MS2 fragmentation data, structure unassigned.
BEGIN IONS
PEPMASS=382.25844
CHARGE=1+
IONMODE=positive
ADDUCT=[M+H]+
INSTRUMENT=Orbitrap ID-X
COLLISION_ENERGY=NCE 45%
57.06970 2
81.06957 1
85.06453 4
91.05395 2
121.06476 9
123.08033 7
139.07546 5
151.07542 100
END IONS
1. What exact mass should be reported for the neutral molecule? 381.2515
2. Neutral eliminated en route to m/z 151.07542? C12H25NO3
3. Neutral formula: C21H35NO5
4. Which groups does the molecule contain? alcohol, methoxy, tertiary amine, benzene ring, piperidine
5. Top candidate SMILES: COc1ccc(OC)c(COCC(O)CN2C(C)(C)CC(O)CC2(C)C)c1
